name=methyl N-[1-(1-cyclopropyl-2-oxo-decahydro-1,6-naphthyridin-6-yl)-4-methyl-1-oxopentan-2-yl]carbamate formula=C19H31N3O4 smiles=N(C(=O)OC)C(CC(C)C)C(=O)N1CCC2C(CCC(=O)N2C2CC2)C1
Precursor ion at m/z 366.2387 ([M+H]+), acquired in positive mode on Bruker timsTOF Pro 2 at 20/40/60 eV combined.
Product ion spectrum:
140.107:100[C8H14NO+] 195.150:96[C11H19N2O+] 366.239:80[C19H32N3O4+] 88.039:78[C3H6NO2+] 334.212:59[C18H28N3O3+] 144.102:58[C7H14NO2+] 152.107:46[C9H14NO+] 138.092:13[C8H12NO+] 96.081:11[C6H10N+] 110.060:9[C6H8NO+] 102.055:9[C4H8NO2+] 82.065:8[C5H8N+] 98.060:6[C5H8NO+] 98.096:6[C6H12N+] 110.097:4[C7H12N+] 124.112:3[C8H14N+]
